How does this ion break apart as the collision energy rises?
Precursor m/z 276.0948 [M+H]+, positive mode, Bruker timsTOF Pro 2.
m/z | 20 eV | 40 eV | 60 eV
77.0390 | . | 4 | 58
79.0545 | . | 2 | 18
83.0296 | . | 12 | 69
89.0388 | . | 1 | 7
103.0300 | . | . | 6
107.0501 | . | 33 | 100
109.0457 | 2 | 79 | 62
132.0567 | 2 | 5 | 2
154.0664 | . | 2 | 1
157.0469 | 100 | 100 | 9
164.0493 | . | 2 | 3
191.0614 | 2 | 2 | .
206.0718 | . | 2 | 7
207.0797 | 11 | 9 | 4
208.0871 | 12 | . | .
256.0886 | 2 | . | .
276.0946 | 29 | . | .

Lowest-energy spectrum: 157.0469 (C8H7F2O+) on top. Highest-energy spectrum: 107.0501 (C7H7O+) on top.
Fragments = 208.0871 C13H10N3+, 157.0469 C8H7F2O+, 107.0501 C7H7O+, 79.0545 C6H7+, 77.0390 C6H5+
Formula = C14H11F2N3O
Smiles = N#Cc1ccnc(NCc2cccc(OC(F)F)c2)c1
Name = 2-({[3-(difluoromethoxy)phenyl]methyl}amino)pyridine-4-carbonitrile
